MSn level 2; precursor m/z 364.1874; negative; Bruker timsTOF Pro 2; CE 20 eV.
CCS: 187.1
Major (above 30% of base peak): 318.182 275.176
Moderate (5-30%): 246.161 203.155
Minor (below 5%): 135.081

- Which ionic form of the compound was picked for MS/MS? [M+HCOO]-
- Possible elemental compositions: C17H25N3O3 (-1.2 ppm), C17H28ClF2N (+4.3 ppm), C17H25F4N (-9.8 ppm); 16 CHNOPSFCl formulas within 10 ppm
- Which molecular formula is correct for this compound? C17H25N3O3
- Groups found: amide, urea, benzene ring, pyrrolidine
- Annotation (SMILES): C(C)(Oc1cccc(C(C)C)c1)C(=O)NC1CCN(C(N)=O)C1
